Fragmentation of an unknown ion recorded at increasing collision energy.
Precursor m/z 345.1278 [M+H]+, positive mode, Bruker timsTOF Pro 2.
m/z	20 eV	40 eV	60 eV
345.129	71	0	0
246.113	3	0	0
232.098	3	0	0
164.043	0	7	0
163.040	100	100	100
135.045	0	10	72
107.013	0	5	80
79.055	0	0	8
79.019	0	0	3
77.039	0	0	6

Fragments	163.040 C9H7O3+; 135.045 C8H7O2+; 107.013 C6H3O2+
Formula	C18H20N2O3S
Smiles	O1CCOc2ccc(C(=O)N3CCCCC3c3nc(C)cs3)cc21
